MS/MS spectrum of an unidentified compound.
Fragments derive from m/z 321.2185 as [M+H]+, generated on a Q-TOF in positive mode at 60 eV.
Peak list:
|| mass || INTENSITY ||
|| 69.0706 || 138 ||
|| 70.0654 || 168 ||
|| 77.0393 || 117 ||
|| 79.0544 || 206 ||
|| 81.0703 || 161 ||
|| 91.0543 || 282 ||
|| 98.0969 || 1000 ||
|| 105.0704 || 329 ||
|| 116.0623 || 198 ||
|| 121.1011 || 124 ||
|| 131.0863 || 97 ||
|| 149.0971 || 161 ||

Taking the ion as [M+H]+, the neutral mass is 321.2185 - 1.0073 = 320.2112 Da.
Candidate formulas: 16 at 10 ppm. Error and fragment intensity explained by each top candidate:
C18H28N2O3 +3.8 ppm, 100%
C16H25FN6 -3.9 ppm, 100%
C12H29N6O2P +7.1 ppm, 67%
While C18H28N2O3 and C16H25FN6 explain an equal share of the peaks, the assignment goes to C18H28N2O3 (+3.8 ppm, RDBE 6).
Interpreting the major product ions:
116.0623 C9H8+, loss of C9H21N2O3
105.0704 C8H9+, loss of C10H20N2O3
98.0969 C6H12N+, loss of C12H17NO3
91.0543 C7H7+, loss of C11H22N2O3; benzyl/tropylium
81.0703 C6H9+, loss of C12H20N2O3
79.0544 C6H7+, loss of C12H22N2O3
70.0654 C4H8N+, loss of C14H21NO3
Spectrum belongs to N-[2-(4-hydroxy-3,5-dimethylphenyl)ethyl]-4-methoxy-2-methylpiperidine-1-carboxamide (C18H28N2O3); structure given as COC1CCN(C(=O)NCCc2cc(C)c(O)c(C)c2)C(C)C1.
